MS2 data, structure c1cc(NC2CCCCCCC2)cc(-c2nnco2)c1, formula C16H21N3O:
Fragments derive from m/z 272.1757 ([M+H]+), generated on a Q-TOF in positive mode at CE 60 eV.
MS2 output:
strong (>30%): 92.0496 [C6H6N+] 118.0525 [C7H6N2+] 120.0452
medium (5-30%): 65.0384 [C5H5+] 90.0336 [C6H4N+] 91.0418 [C6H5N+] 119.0616 [C7H7N2+]
weak (<5%): 69.0700 [C5H9+] 117.0449 [C7H5N2+] 117.0573 [C8H7N+] 132.0805 [C9H10N+] 162.0665 [C8H8N3O+]
